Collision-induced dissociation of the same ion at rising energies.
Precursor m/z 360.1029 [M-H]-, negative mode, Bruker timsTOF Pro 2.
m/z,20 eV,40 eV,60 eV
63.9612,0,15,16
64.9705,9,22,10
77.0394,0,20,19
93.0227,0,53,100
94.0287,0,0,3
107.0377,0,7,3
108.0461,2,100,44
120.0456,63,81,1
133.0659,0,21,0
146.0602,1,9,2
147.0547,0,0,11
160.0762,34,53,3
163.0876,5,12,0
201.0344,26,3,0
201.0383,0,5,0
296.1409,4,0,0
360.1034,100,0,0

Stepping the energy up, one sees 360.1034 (C17H18N3O4S-) lose its lead to 93.0227 (C5H3NO-).
Question: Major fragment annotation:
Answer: 160.0762 C10H10NO-, 133.0659 C9H9O-, 120.0456 C7H6NO-, 108.0461 C6H6NO-, 93.0227 C5H3NO-, 77.0394 C6H5-, 64.9705 HO2S-, 63.9612 O2S-
Question: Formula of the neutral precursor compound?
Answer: C17H19N3O4S
Question: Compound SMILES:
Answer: COc1cc(CNS(=O)(=O)C2CN(C(=O)c3ccccc3)C2)ccn1
